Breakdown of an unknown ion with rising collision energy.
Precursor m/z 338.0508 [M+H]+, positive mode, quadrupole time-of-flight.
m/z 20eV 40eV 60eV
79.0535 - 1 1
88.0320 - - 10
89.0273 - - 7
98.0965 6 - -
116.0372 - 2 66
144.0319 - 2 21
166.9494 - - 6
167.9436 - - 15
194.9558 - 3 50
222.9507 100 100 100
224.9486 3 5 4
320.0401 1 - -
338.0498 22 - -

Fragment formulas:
222.9507 C8H4BrN2O+, 194.9558 C7H4BrN2+, 144.0319 C8H4N2O+, 116.0372 C7H4N2+
Which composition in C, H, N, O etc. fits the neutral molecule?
C14H16BrN3O2
Translate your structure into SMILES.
O=C(c1cnn2cccc(Br)c12)N1CCCC(O)CC1
